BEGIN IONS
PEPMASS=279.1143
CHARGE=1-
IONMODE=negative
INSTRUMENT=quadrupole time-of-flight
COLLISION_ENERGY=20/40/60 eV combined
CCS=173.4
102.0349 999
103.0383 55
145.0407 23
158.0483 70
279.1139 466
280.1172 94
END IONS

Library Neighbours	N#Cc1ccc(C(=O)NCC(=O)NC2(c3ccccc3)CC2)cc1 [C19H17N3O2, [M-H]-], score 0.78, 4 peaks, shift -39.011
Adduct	[M-H]-
Candidate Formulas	C17H16N2O2 (+1.4 ppm), C9H17F5N2O2 (+2.0 ppm), C14H20ClF3 (+3.6 ppm), C9H21ClN6S (-7.6 ppm), C13H22ClFO3 (-9.2 ppm); 24 CHNOPSFCl formulas within 10 ppm
Formula	C17H16N2O2
Smiles	COc1ccc(CCNC(=O)c2ccc(C#N)cc2)cc1
Name	4-cyano-N-[2-(4-methoxyphenyl)ethyl]benzamide
